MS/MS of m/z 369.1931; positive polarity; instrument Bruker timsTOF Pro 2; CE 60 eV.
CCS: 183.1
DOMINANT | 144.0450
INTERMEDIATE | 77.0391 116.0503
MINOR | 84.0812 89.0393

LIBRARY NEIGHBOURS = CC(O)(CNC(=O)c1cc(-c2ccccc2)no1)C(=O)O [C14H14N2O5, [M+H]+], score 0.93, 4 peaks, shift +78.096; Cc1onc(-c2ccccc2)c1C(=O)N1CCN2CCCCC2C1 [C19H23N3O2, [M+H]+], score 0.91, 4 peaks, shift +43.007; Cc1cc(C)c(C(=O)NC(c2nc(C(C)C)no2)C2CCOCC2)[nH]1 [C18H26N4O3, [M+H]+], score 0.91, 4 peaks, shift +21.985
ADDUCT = [M+H]+
FORMULA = C20H24N4O3
FRAGMENTS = 144.0450 C9H6NO+, 116.0503 C8H6N+, 84.0812 C5H10N+, 77.0391 C6H5+
SMILES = Cc1onc(-c2ccccc2)c1C(=O)N1CCCC(N2CCNCC2=O)C1
